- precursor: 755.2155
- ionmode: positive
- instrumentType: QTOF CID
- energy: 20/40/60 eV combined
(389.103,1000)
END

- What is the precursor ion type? [2M+Na]+
- Proposed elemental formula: C19H15FN4O3
